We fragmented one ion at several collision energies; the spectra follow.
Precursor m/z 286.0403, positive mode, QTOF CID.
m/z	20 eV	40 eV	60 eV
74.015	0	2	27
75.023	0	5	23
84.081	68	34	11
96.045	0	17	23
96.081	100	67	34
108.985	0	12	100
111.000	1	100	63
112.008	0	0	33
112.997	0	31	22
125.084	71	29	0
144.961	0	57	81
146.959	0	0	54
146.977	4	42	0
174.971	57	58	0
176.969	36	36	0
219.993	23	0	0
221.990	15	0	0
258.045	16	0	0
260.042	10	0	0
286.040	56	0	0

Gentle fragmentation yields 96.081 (C6H10N+) as the main ion, while stronger fragmentation makes 108.985 (C6H2Cl+) the main ion.
- What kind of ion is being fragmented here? [M+H-H2O]+
- Which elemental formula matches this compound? C13H15Cl2NO3
- 2D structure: O=C(COc1ccc(Cl)cc1Cl)NCC1(CO)CC1
